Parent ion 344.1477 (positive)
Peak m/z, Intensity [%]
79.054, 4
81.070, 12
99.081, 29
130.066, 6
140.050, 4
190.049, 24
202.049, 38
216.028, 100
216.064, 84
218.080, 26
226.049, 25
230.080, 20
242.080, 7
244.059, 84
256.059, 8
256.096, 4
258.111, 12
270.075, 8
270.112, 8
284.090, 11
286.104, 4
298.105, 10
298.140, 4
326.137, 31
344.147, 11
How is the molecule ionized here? [M+H]+
Formulas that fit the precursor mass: C20H22FNOS (-0.6 ppm), C17H20F3NO3 (+2.6 ppm), C15H25N3O2S2 (+4.7 ppm), C9H22ClN7O5 (+9.7 ppm), C9H22FN7O4S (-9.8 ppm); 56 CHNOPSFCl formulas within 10 ppm
Identify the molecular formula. C17H20F3NO3
What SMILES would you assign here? CC1COCCC1C(=O)N1CCCc2cc(OC(F)(F)F)ccc21
Instrument: Bruker timsTOF Pro 2
Energy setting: 40 eV
